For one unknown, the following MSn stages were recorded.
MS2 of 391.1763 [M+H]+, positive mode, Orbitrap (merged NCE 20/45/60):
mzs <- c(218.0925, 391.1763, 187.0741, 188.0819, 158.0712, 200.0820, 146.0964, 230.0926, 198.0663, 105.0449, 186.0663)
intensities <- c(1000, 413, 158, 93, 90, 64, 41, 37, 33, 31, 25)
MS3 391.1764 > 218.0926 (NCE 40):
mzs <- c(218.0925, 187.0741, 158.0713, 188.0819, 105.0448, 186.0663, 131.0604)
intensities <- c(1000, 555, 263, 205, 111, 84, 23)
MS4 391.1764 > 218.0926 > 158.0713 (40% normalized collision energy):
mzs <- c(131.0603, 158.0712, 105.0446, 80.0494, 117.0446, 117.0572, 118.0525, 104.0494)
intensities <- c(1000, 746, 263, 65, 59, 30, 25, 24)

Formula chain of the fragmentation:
C22H23N4O3+ -(C11H11NO)-> C11H12N3O2+ -(C2H4O2)-> C9H8N3+
- Give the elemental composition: C22H22N4O3
- What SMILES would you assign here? COCc1cc(=O)n(CC(=O)Nc2ccc3c(c2)CCC3)c(-c2ccncc2)n1
